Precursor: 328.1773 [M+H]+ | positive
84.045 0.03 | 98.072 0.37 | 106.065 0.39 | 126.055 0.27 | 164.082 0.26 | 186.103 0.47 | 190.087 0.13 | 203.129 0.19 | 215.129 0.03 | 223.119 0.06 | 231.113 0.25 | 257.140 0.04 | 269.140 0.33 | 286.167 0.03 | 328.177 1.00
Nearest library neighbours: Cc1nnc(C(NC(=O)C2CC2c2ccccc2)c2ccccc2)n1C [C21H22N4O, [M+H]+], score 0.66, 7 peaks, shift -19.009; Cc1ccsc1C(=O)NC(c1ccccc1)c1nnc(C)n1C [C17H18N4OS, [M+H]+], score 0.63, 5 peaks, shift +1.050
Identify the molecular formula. C17H21N5O2
Deduced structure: CC(=O)N1CC(C(=O)NC(c2ccccc2)c2nnc(C)n2C)C1
Instrument: Bruker timsTOF Pro 2
Collision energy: 20 eV
CCS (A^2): 175.1
